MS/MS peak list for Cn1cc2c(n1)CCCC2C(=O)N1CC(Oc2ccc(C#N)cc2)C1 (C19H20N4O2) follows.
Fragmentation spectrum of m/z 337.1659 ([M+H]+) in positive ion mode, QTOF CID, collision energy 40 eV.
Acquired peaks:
135.0923:100.0
192.1139:6.9
94.0660:5.8
108.0691:5.0
121.0769:4.6
337.1665:4.5
163.0874:2.7
108.0813:2.5
